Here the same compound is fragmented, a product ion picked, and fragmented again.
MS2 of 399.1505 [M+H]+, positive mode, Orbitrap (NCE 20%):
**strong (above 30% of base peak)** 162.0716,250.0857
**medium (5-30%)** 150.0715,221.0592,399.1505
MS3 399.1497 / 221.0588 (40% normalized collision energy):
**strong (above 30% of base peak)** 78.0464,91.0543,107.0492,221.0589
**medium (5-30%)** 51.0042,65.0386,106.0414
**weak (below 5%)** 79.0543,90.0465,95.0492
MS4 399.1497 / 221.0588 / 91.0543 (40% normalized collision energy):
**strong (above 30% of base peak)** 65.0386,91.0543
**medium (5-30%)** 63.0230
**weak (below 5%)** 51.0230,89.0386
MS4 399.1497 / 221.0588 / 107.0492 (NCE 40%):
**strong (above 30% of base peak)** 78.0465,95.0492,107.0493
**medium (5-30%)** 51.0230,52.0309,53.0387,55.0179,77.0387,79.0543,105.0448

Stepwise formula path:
C20H20F5N2O+, minus C10H11FN2 gives C10H9F4O+, minus C3H2F4O gives C7H7+
C20H20F5N2O+, minus C10H11FN2 gives C10H9F4O+, minus C3H2F4 gives C7H7O+
1. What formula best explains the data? C20H19F5N2O
2. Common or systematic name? Idalopirdine
3. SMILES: Fc1ccc2c(CCNCc3cccc(OCC(F)(F)C(F)F)c3)c[nH]c2c1
